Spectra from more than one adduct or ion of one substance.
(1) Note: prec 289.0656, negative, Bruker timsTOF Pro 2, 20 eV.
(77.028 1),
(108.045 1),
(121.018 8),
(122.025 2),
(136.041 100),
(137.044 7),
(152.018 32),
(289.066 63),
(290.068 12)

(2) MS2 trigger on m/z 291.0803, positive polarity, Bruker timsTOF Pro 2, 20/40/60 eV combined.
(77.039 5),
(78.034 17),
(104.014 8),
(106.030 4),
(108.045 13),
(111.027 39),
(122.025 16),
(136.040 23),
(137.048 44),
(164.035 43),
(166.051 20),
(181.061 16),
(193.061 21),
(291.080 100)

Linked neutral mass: 290.0729 from 289.0656 as [M-H]-, 290.0730 from 291.0803 as [M+H]+
Chemical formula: C14H14N2O3S. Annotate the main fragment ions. from the [M+H]+ precursor, 193.061 C9H9N2O3+; 164.035 C8H6NO3+; 137.048 C7H7NO2+; 136.040 C7H6NO2+; 111.027 C6H7S+. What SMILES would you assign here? COC(=O)c1cncc(C(=O)NCCc2ccsc2)c1.
